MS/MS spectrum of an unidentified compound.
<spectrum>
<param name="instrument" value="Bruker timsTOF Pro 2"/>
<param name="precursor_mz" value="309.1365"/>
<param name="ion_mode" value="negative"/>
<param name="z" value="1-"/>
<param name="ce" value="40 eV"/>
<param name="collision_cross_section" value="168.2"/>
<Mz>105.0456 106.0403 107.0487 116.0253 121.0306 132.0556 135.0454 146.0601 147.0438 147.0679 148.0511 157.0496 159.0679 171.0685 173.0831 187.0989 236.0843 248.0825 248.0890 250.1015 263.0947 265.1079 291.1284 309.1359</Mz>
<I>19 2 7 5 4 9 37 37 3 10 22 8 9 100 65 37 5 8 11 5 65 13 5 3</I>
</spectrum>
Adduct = [M-H]-
Neutral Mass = 310.1430
Formula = C17H18N4O2
Groups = phenol, aniline nitrogen, benzene ring, morpholine, pyrimidine
Smiles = Cc1nc(N2CCOC(c3cccc(O)c3)C2)c2cc[nH]c2n1
